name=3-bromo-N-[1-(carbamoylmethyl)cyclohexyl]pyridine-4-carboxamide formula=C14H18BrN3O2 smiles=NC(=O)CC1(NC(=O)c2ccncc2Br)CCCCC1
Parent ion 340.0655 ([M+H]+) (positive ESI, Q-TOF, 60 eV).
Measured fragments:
TALL (> 30 %): m/z 157.9606,79.0424,200.9666
MEDIUM (5–30 %): m/z 78.0351,173.1088,145.0774,156.9529,172.9711,81.0709,94.0539
SHORT (≤ 5 %): m/z 173.0723,201.1029,155.9442,93.0447,173.9563,98.0976
Collision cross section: 171.6
